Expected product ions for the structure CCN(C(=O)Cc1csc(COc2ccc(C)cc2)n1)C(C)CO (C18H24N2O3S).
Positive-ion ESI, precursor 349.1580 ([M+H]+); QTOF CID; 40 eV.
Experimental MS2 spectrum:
strong (>30%): 224.099 [C11H16N2OS+]
medium (5-30%): 86.097 [C5H12N+] 104.108 [C5H14NO+] 111.014 [C5H5NS+] 125.030 139.009 [C6H5NOS+] 218.064 [C12H12NOS+]
